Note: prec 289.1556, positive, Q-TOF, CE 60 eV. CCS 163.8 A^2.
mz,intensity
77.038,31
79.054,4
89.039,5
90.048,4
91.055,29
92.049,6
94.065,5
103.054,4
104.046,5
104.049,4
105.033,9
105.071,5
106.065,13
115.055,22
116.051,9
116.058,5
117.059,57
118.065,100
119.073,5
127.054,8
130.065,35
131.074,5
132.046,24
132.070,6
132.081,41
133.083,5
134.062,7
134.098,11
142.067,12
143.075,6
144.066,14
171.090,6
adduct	[M+H]+
precursor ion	C16H21N2O3+
fragments	132.081 C9H10N+, 130.065 C9H8N+, 118.065 C8H8N+, 117.059 C8H7N+, 77.038 C6H5+
diagnostic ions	105.033 = benzoyl; 77.038 = phenyl
formula	C16H20N2O3
smiles	C(=O)(COCC1CC1)N1CC(C)NC(=O)c2ccccc21
